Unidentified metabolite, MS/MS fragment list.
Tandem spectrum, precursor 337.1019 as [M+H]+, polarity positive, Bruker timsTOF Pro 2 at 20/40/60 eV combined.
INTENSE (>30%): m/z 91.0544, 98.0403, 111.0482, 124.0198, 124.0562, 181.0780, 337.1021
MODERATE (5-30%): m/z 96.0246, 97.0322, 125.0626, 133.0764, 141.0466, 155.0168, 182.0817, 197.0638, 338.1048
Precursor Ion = C16H18FN2O3S+
Fragments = 181.0780 C9H10FN2O+, 141.0466 C6H6FN2O+, 133.0764 C8H9N2+, 124.0198 C6H3FNO+, 98.0403 C5H5FN+, 96.0246 C5H3FN+, 91.0544 C7H7+
Formula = C16H17FN2O3S
Rdbe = 9
Smiles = Cc1ccc(S(=O)(=O)CC(C)NC(=O)c2ccncc2F)cc1
